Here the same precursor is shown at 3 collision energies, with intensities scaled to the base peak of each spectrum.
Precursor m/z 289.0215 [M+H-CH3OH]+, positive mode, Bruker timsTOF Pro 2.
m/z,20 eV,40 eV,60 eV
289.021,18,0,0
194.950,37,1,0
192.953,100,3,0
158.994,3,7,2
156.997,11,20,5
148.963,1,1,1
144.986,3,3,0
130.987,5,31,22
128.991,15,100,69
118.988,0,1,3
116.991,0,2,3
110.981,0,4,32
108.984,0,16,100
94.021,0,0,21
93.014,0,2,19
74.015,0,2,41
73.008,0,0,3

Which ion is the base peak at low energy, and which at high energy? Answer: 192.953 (C6H3ClFO2S+) and 108.984 (C6H2Cl+), respectively.
Elemental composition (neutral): C12H14ClFN2O3S. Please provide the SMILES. COCCN(CCC#N)S(=O)(=O)c1cccc(Cl)c1F.
